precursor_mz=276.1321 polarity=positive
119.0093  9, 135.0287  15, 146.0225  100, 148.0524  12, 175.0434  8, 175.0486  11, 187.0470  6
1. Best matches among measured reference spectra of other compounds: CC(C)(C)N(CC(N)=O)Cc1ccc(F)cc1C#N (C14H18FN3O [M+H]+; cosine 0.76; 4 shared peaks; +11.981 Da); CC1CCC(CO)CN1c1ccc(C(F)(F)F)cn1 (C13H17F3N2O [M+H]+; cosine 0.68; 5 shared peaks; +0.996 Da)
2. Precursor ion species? [M+H]+
3. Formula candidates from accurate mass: C12H16F3N3O (+1.0 ppm), C14H20ClF2N (-1.5 ppm), C9H17N5O5 (+6.7 ppm), C12H19F2N3S (-7.1 ppm); 16 CHNOPSFCl formulas within 10 ppm
4. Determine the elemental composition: C12H16F3N3O
5. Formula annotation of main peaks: 187.0470 C8H6F3N2+; 175.0486 C7H6F3N2+; 146.0225 C6H3F3N+
6. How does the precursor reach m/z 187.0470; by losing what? C4H11NO
7. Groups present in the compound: amide, pyridine, trifluoromethyl
8. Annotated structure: CCNC(=O)CN(CC)c1cc(C(F)(F)F)ccn1
9. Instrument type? Bruker timsTOF Pro 2
10. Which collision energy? 60 eV
11. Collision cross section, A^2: 157.0
